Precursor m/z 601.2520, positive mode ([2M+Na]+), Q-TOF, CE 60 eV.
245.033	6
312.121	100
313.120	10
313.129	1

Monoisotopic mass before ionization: 289.1314
Give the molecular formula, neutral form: C16H19NO4
Major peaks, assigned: 312.121 C16H19NNaO4+
Double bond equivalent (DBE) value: 8
